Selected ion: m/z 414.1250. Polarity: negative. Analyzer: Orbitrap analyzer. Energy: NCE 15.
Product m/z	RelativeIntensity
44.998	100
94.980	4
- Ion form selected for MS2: [M+HCOO]-
- what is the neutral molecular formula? C15H20FN5O3S
- Annotation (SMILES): CC(O)c1nnc(N2CCN(S(=O)(=O)c3ccc(F)cc3)CC2)n1C
